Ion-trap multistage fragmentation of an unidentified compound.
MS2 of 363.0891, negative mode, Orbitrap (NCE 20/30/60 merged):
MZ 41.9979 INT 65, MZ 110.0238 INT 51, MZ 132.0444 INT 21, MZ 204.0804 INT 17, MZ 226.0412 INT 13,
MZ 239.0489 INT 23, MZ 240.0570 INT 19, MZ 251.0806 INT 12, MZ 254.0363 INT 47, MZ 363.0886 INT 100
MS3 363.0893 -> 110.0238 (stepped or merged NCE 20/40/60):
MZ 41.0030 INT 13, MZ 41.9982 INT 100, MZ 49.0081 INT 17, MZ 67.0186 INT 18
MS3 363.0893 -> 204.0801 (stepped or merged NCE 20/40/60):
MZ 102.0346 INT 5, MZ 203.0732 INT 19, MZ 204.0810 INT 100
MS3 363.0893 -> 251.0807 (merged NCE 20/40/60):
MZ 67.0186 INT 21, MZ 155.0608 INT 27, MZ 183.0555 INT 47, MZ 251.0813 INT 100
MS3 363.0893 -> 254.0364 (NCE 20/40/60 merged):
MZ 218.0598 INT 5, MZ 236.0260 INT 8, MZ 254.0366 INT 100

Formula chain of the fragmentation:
C21H16ClN2O2- -(C16H12ClN)-> C5H4NO2-
C21H16ClN2O2- -(C6H5Cl)-> C15H11N2O2-
Selected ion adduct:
[M-H]-
Assigned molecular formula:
C21H17ClN2O2
Annotated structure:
c12ccccc1[nH]cc2C(CNC(=O)c1ccco1)c1ccccc1Cl
